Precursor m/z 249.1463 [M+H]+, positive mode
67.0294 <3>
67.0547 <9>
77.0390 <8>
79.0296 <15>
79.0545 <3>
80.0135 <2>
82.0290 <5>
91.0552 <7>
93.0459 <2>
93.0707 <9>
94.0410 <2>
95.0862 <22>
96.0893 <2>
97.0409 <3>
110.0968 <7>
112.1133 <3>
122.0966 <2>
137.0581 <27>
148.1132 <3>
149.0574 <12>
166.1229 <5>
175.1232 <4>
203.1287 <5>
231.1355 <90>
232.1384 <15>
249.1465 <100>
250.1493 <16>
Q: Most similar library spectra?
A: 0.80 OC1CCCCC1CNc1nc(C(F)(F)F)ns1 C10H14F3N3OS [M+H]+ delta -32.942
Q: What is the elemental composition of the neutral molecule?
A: C11H16N6O
Q: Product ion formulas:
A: 231.1355 C11H15N6+; 137.0581 C4H5N6+; 95.0862 C7H11+
Q: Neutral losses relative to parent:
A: H2O (water) to 231.1355
Q: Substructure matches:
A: alcohol
Q: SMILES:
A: c1(NCC2(O)CCCCC2)ccc2nnnn2n1
Q: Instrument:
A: Bruker timsTOF Pro 2
Q: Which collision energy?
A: 20/40/60 eV combined
Q: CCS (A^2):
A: 161.4
